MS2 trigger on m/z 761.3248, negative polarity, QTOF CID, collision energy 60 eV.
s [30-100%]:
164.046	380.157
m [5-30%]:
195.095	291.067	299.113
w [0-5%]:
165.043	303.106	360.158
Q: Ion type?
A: [2M-H]-
Q: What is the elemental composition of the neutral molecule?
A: C19H22F3N3O2
Q: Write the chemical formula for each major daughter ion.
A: 164.046 C7H6N3O2-
Q: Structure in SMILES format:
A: O=C(Nc1cc(C(N)=O)n(C)c1)C(Cc1c(C)cc(C)cc1C)C(F)(F)F
